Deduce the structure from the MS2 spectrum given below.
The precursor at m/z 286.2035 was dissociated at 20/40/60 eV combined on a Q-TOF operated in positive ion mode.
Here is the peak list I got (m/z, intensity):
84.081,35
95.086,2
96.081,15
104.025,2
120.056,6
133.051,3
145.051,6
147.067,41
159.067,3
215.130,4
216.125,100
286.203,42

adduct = [M+H]+
neutral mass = 285.1953
precursor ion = C16H24N5+
fragments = 216.125 C11H14N5+; 147.067 C7H7N4+; 145.051 C7H5N4+; 96.081 C6H10N+; 84.081 C5H10N+
formula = C16H23N5
rdbe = 8
groups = tertiary amine, nitrile, pyrrolidine
smiles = CC(C)C1CC(N2CCCC2)CN1c1cnc(C#N)cn1
